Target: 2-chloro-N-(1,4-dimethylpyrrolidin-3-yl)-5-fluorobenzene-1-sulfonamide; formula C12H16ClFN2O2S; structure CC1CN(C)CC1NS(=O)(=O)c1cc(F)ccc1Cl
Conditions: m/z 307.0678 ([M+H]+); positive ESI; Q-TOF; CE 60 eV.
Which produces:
INTENSE, over 30%: 82.065,83.073
MODERATE, 5 to 30%: 68.050,80.049,81.057,96.081,98.096,99.092
CCS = 162.0
